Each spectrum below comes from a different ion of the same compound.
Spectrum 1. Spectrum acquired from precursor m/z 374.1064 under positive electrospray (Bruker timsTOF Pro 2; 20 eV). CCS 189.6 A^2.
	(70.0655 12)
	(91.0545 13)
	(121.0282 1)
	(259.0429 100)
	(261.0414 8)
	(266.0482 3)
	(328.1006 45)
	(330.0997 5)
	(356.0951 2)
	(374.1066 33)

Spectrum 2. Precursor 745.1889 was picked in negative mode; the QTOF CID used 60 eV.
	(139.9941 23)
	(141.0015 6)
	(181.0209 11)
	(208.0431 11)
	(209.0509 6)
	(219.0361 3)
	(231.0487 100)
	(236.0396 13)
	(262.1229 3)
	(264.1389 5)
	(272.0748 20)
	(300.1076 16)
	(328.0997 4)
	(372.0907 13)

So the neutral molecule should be 373.0991 from 374.1064 as [M+H]+, 373.0981 from 745.1889 as [2M-H]-.
1. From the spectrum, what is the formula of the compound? C19H19NO5S
2. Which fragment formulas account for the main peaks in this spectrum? from the [M+H]+ precursor, 328.1006 C18H18NO3S+; 259.0429 C14H11O3S+; 91.0545 C7H7+; 70.0655 C4H8N+
3. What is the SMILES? O=C(O)C1CCCN1C(=O)c1ccc(S(=O)(=O)Cc2ccccc2)cc1
